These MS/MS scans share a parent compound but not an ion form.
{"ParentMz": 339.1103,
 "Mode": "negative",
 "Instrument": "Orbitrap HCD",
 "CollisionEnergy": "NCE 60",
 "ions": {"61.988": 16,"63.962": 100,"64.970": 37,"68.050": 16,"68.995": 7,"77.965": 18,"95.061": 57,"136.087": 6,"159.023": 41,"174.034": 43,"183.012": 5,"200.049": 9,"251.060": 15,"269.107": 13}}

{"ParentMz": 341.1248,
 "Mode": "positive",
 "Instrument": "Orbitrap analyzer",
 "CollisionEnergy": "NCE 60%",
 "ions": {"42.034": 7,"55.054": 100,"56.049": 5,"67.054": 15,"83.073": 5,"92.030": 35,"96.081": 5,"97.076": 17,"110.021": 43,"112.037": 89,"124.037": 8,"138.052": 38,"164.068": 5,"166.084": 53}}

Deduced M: 340.1176 from 339.1103 as [M-H]-; 340.1175 from 341.1248 as [M+H]+.
FORMULA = C12H19F3N4O2S
FRAGMENTS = from the [M+H]+ precursor, 166.084 C7H11F3N+; 138.052 C5H7F3N+; 112.037 C3H5F3N+; 110.021 C3H3F3N+; 55.054 C4H7+
SMILES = Cc1cnn(C)c1S(=O)(=O)NC1CCN(CC(F)(F)F)CC1
